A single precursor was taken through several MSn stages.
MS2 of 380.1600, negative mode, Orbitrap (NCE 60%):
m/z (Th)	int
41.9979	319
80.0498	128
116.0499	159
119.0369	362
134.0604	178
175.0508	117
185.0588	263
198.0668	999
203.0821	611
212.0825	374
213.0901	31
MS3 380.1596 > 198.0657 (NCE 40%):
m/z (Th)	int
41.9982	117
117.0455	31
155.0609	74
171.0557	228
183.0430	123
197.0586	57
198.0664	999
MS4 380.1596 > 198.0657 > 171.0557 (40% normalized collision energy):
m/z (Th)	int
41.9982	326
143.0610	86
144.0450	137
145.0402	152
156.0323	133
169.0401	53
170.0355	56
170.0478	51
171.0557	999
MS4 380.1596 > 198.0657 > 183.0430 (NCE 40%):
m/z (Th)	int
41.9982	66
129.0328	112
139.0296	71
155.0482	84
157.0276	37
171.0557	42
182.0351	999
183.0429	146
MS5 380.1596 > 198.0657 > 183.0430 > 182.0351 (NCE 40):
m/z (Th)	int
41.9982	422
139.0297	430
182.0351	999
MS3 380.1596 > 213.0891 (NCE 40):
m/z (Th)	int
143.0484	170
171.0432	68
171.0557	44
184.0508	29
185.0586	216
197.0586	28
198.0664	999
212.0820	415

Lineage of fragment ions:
C21H22N3O4- -(C10H14O3)-> C11H8N3O- -(CHN)-> C10H7N2O-
C21H22N3O4- -(C10H14O3)-> C11H8N3O- -(CH3)-> C10H5N3O- -(H)-> C10H4N3O-
What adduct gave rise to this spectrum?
[M-H]-
Molecular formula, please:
C21H23N3O4
Which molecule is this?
EiM08-20111
Enter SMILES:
COC(=O)C(Cc1ccccc1)NC(=O)c1cc(C(C)C)nc2onc(C)c12
